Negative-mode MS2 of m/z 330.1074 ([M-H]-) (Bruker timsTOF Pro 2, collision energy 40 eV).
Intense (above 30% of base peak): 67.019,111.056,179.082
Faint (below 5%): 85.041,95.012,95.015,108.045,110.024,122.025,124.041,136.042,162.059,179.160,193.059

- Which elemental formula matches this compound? C14H16F3N3O3
- Assigned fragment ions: 179.082 C9H11N2O2-; 111.056 C5H7N2O-; 67.019 C4H3O-
- Top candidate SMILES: O=C(NC1(C(F)(F)F)CC1)N1CCN(C(=O)c2ccco2)CC1
